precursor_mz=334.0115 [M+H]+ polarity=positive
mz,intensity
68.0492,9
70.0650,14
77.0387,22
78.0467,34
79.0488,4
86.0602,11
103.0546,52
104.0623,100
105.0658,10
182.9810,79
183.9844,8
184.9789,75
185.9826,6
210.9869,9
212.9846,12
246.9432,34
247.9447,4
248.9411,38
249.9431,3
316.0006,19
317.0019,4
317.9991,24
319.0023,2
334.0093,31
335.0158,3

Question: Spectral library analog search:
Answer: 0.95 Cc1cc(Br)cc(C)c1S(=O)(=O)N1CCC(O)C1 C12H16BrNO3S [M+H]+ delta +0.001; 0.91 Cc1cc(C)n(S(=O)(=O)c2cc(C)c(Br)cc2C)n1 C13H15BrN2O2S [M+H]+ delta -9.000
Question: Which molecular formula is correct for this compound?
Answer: C12H16BrNO3S
Question: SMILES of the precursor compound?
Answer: Cc1cc(S(=O)(=O)N2CCC(O)C2)c(C)cc1Br
Question: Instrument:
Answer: Bruker timsTOF Pro 2
Question: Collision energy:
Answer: stepped 20/40/60 eV
Question: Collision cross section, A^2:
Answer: 163.0
